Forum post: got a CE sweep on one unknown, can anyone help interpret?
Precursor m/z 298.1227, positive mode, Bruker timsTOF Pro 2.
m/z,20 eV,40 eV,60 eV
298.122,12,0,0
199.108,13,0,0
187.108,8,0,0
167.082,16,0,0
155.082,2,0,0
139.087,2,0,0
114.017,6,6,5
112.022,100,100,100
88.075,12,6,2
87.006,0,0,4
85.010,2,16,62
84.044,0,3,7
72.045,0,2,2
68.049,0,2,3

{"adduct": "[M+H]+", "fragments": "199.108 C9H15N2O3+; 167.082 C8H11N2O2+; 112.022 C5H6NS+; 88.075 C4H10NO+", "formula": "C13H19N3O3S", "smiles": "COCCN(Cc1scnc1C)C(=O)C1CCC(=O)N1"}
